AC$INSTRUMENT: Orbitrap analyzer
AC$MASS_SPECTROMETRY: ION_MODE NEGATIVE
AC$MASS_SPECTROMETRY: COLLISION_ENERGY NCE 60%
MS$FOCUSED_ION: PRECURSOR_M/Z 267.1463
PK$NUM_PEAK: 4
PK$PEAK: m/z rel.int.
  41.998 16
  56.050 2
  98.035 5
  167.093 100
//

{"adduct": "[M-H]-", "formula": "C12H20N4O3", "precursor_ion": "C12H19N4O3-", "fragments": "98.035 C3H4N3O-; 41.998 CNO-", "diagnostic_ions": "41.998 = cyanate", "smiles": "CC(C)(C)OC(=O)N1CCCC(c2n[nH]c(=O)[nH]2)C1"}
